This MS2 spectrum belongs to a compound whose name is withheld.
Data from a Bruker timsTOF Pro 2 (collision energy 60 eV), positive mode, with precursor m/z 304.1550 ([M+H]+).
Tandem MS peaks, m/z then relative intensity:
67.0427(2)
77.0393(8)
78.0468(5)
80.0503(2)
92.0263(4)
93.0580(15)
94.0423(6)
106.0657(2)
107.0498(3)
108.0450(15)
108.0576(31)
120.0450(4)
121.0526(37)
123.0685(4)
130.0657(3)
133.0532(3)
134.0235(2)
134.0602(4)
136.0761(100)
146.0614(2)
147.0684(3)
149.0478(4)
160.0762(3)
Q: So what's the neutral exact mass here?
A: 303.1471
Q: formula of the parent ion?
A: C17H22NO4+
Q: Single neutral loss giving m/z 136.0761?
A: C9H12O3
Q: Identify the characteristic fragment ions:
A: 77.0393 = phenyl
Q: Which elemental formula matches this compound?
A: C17H21NO4
Q: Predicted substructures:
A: ester; lactam; methoxy; benzene ring
Q: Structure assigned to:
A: 1-cyclopropylethyl 1-(4-methoxyphenyl)-5-oxopyrrolidine-3-carboxylate
Q: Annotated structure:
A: COc1ccc(N2CC(C(=O)OC(C)C3CC3)CC2=O)cc1
